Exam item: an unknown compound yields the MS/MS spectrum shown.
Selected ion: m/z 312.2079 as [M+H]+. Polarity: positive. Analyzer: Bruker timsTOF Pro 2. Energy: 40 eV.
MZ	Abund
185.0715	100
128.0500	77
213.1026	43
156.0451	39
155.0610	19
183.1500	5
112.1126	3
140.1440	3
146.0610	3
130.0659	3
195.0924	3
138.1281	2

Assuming [M+H]+, what neutral mass results? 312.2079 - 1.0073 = 311.2006 Da.
10 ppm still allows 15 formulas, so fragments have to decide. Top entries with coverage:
C11H27ClFN7 +1.8 ppm, 50%
C19H25N3O +2.8 ppm, 100%
C9H23F2N9O +4.1 ppm, 71%
C11H29N5O3S +4.9 ppm, 17%
C12H22FN9 +7.7 ppm, 5%
Top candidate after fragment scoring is C19H25N3O at +2.8 ppm with RDBE 9.
The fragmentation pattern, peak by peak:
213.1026 C13H13N2O+, loss of C6H13N
185.0715 C11H9N2O+, loss of C8H17N
183.1500 C10H19N2O+, loss of C9H7N
156.0451 C10H6NO+, loss of C9H20N2
155.0610 C10H7N2+, loss of C9H19NO
140.1440 C9H18N+, loss of C10H8N2O
128.0500 C9H6N+, loss of C10H20N2O
112.1126 C7H14N+, loss of C12H12N2O
Pieces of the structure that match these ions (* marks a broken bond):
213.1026 *CCCNC(=O)c1nccc2ccccc12
185.0715 *CNC(=O)c1nccc2ccccc12
183.1500 *C(=O)NCCCN1CCC(C)CC1
156.0451 *C(=O)c1nccc2ccccc12
This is N-[3-(4-methylpiperidin-1-yl)propyl]isoquinoline-1-carboxamide (C19H25N3O): CC1CCN(CCCNC(=O)c2nccc3ccccc23)CC1
